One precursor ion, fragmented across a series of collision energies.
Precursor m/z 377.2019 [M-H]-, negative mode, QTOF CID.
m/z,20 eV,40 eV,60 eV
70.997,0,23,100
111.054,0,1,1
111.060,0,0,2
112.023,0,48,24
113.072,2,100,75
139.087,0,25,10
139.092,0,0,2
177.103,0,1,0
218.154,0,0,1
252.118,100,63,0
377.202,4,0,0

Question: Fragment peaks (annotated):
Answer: 252.118 C12H18N3OS-; 139.087 C7H11N2O-; 113.072 C5H9N2O-; 112.023 C5H6NS-
Question: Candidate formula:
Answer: C19H30N4O2S
Question: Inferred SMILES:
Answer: Cc1nc(C)c(C(C)NC(=O)C2CCCN2C(=O)NC2CCCCC2)s1
Question: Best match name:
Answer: N1-cyclohexyl-N2-[1-(2,4-dimethyl-1,3-thiazol-5-yl)ethyl]pyrrolidine-1,2-dicarboxamide
